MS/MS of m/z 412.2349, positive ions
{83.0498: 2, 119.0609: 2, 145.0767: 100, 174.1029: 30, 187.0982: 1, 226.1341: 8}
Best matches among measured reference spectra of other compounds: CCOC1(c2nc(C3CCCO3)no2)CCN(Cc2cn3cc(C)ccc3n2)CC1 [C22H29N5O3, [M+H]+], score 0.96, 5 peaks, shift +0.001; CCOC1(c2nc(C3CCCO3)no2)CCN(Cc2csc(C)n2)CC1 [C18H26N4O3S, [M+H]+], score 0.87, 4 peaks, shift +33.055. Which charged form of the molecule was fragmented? [M+H]+. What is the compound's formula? C22H29N5O3. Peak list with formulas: 226.1341 C14H16N3+, 174.1029 C10H12N3+, 145.0767 C9H9N2+. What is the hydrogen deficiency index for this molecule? 11. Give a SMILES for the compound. CCOC1(c2nc(C3CCCO3)no2)CCN(Cc2cn3c(C)cccc3n2)CC1. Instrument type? Bruker timsTOF Pro 2. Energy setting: 40 eV. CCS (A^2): 199.1.
